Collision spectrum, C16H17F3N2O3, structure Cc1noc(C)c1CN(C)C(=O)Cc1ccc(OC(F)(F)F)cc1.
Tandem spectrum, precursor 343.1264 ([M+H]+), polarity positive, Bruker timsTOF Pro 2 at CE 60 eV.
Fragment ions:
# Mass | Abundance % | Ion
68.050 | 2 | C4H6N+
68.995 | 3 | CF3+
82.065 | 6 | C5H8N+
83.029 | 3 | 
109.045 | 29 | 
110.060 | 3 | C6H8NO+
175.037 | 100 | C8H6F3O+
